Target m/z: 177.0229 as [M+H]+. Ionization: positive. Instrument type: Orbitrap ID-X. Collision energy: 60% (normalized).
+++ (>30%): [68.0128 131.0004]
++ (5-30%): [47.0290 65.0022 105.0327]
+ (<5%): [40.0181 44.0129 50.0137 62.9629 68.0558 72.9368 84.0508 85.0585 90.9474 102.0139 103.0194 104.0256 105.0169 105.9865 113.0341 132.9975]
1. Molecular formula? C6H6ClFN2O
2. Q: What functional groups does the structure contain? aryl chloride
3. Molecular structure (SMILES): c1c(OCCF)cnnc1Cl
